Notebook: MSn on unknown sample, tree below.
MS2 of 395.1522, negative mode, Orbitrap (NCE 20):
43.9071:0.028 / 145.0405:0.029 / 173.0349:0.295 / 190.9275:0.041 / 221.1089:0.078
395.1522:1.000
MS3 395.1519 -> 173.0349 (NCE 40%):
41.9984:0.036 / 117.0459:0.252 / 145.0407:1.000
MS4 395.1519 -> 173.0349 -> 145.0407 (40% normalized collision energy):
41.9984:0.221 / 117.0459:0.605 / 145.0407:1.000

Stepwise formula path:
C21H20FN4O3- -(C12H15FN2O)-> C9H5N2O2- -(CO)-> C8H5N2O-
{"adduct": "[M-H]-", "formula": "C21H21FN4O3", "smiles": "O=C(Nc1cccc(F)c1)C1CCN(C(=O)Cn2c(=O)[nH]c3ccccc32)CC1"}
